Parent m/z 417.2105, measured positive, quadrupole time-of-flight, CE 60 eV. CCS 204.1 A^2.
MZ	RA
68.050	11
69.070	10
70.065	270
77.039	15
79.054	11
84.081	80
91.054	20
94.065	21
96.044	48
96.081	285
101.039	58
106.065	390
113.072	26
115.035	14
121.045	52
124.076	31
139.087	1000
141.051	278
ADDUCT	[M+H]+
NEUTRAL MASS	416.2024
PRECURSOR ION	C22H27F2N4O2+
FRAGMENTS	141.051 C8H7F2+, 139.087 C7H11N2O+, 121.045 C8H6F+, 106.065 C7H8N+, 101.039 C8H5+, 96.081 C6H10N+, 84.081 C5H10N+, 70.065 C4H8N+
FORMULA	C22H26F2N4O2
RDBE	11
GROUPS	amide; tertiary amine; urea; benzene ring; piperidine; aryl fluoride
SMILES	CC(NC(=O)NC1CCN(CC(=O)Nc2ccccc2)CC1)c1ccc(F)c(F)c1
